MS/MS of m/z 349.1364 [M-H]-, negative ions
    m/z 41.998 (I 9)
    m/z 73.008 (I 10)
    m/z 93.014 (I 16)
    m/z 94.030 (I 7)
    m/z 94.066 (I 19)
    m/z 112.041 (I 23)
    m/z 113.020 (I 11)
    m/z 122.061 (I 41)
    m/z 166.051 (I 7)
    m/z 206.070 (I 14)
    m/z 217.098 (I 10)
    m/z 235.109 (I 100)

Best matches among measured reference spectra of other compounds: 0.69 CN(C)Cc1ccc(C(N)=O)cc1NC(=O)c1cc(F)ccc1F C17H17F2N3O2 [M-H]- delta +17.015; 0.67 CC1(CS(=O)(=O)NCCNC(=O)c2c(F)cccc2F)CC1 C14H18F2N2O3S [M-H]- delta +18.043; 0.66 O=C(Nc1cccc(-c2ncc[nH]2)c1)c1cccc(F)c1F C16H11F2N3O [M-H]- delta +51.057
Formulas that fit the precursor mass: C14H24F5O2P (+0.8 ppm), C18H20F2N2O3 (-1.5 ppm), C10H22ClF3N6O2 (-2.3 ppm), C21H22N2OS (-4.6 ppm), C12H25ClF2N2O5 (+4.8 ppm); 35 CHNOPSFCl formulas within 5 ppm
Neutral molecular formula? C18H20F2N2O3
Which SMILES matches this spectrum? CCc1cc(C(=O)NC(CC)C(O)c2c(F)cccc2F)cc(=O)[nH]1
Which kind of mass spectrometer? Orbitrap ID-X, MSn scans merged into one pseudo-MS2
Energy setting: merged NCE 15/20/30/40/60
